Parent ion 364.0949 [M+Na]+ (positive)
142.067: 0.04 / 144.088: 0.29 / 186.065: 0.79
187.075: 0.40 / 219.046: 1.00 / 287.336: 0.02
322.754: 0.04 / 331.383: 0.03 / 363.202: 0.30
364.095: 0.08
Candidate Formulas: C14H17ClFN5O2 (+0.6 ppm), C15H15N7OS (-0.6 ppm), C10H15F4N7S (+3.2 ppm), C9H17ClF5N5O (+4.4 ppm); 73 CHNOPSFCl formulas within 10 ppm
Formula: C15H15N7OS
Fragments: 219.046 C8H7N6S+; 186.065 C8H9N3NaO+
Groups: lactam, thioether, benzene ring, pyrazole
Smiles: c1(SC2CCN(c3cnn(C)c3)C2=O)nnnn1-c1ccccc1
Name: 1-(1-methyl-1H-pyrazol-4-yl)-3-[(1-phenyl-1H-1,2,3,4-tetrazol-5-yl)sulfanyl]pyrrolidin-2-one
Instrument: Bruker timsTOF Pro 2
Collision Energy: stepped 20/40/60 eV
Ccs: 265.8
